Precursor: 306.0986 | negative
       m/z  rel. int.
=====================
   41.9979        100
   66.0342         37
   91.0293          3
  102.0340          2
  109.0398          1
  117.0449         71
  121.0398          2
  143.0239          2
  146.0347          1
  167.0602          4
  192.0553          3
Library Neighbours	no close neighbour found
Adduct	[M-H]-
Formula	C16H13N5O2
Fragments	192.0553 C12H6N3-, 167.0602 C11H7N2-, 117.0449 C7H5N2-, 66.0342 C4H4N-, 41.9979 CNO-
Diagnostic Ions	41.9979 = cyanate
Smiles	c1(Cn2cccc2C(=O)Nc2cccc(C#N)c2)noc(C)n1
Name	N-(3-cyanophenyl)-1-[(5-methyl-1,2,4-oxadiazol-3-yl)methyl]-1H-pyrrole-2-carboxamide
Instrument	Orbitrap ID-X
Collision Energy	NCE 60%
